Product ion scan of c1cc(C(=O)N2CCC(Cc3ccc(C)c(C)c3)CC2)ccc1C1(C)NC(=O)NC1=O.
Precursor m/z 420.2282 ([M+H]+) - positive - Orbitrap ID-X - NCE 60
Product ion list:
91.054:2[C7H7+] 95.049:4[C6H7O+] 105.033:4[C7H5O+] 113.034:3[C4H5N2O2+] 118.065:8[C8H8N+] 119.085:23[C9H11+] 145.101:3[C11H13+] 146.060:100[C9H8NO+] 174.042:11[C9H6N2O2+] 202.037:21[C10H6N2O3+] 204.174:3[C14H22N+] 217.061:88[C11H9N2O3+]
